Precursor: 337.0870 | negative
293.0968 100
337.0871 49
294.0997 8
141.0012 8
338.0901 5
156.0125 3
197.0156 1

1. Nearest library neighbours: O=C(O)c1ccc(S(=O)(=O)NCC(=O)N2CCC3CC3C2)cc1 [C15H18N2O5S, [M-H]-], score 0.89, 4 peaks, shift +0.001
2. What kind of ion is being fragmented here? [M-H]-
3. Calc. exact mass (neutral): 338.0936
4. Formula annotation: C15H18N2O5S
5. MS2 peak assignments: 293.0968 C14H17N2O3S-; 156.0125 C6H6NO2S-; 141.0012 C6H5O2S-
6. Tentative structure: CC1=CCCN(C(=O)CNS(=O)(=O)c2ccc(C(=O)O)cc2)C1
7. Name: 4-{[2-(5-methyl-1,2,3,6-tetrahydropyridin-1-yl)-2-oxoethyl]sulfamoyl}benzoic acid
8. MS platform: Bruker timsTOF Pro 2
9. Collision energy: 20 eV
10. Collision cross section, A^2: 248.5
